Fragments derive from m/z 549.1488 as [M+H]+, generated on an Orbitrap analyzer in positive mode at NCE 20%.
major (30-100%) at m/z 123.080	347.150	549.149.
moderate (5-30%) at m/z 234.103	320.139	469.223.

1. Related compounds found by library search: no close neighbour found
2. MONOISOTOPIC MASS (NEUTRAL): 548.1423
3. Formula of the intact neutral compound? C28H29BrN4O3
4. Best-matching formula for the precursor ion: C28H30BrN4O3+
5. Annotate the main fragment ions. 469.223 C28H29N4O3+, 320.139 C19H18N3O2+, 234.103 C15H12N3+
6. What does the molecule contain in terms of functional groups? ester, ketone, aniline nitrogen, benzene ring, pyridine
7. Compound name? Zaurategrast ethyl ester
8. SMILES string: CCOC(=O)C(Cc1ccc(Nc2nccc3ccncc23)cc1)NC1=C(Br)C(=O)C12CCCCC2
